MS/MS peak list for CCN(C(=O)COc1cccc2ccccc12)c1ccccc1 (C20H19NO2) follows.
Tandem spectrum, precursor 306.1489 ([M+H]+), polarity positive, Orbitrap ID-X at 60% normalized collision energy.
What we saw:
93.0569 100
129.0695 77
106.0648 54
92.0617 45
157.0645 32
134.0961 22
91.0539 22
162.0911 17
